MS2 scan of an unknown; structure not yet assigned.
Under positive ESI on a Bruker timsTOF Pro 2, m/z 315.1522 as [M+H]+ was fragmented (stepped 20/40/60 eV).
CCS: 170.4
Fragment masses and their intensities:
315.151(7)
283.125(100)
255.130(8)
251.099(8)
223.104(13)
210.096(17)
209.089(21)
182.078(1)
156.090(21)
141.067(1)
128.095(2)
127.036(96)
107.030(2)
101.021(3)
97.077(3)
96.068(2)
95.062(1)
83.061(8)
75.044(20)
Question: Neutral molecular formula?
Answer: C15H20F2N2O3
Question: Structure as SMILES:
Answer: COC(OC)C(=O)N1CCN(Cc2c(F)cccc2F)CC1
Question: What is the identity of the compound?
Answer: 1-{4-[(2,6-difluorophenyl)methyl]piperazin-1-yl}-2,2-dimethoxyethan-1-one
